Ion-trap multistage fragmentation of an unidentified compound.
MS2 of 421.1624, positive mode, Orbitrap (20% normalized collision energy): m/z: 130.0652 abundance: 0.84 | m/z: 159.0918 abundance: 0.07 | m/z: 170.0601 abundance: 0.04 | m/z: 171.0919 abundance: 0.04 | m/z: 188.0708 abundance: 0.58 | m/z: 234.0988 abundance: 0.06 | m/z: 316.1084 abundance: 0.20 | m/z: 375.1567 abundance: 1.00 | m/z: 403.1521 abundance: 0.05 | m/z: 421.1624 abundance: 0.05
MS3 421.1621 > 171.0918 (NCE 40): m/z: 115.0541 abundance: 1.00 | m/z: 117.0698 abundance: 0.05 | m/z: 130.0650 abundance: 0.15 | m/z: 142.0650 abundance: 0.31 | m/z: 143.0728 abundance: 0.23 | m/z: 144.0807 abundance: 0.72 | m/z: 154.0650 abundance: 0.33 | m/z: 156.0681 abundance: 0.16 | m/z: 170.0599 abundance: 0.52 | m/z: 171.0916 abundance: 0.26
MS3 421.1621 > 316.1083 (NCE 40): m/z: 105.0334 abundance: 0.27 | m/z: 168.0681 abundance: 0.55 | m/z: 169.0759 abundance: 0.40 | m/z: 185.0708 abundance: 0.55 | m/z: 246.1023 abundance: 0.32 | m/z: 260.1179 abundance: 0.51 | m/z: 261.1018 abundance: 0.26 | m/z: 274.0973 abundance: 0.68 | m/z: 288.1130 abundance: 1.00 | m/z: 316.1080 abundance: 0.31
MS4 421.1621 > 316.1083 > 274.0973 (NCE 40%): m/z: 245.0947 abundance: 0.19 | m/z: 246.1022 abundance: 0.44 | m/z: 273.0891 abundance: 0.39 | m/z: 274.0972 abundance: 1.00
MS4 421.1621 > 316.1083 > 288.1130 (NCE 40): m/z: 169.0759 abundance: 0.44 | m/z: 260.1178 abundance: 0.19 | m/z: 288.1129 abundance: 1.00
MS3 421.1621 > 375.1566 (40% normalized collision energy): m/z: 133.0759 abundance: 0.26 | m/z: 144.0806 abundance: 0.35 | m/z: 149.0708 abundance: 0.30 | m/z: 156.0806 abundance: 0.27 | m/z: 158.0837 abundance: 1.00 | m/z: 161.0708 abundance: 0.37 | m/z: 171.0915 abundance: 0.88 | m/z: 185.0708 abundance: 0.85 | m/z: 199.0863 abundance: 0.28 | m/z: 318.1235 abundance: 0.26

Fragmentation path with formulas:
C21H21N6O4+ -(C10H10N4O4)-> C11H11N2+
C21H21N6O4+ -(CH2O2)-> C20H19N6O2+
Adduct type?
[M+H]+
Determine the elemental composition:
C21H20N6O4
Candidate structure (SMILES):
Cn1nnc(-c2ccc(OCC(=O)NC(Cc3c[nH]c4ccccc34)C(=O)O)cc2)n1
